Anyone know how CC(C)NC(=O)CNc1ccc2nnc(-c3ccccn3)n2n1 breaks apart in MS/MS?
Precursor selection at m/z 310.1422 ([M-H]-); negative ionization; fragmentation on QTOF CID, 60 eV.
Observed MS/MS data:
dominant (30-100%): 89.0152 141.0460
intermediate (5-30%): 90.0353 117.0455 142.0427 153.0329 166.0413 196.0627 [C10H6N5-]
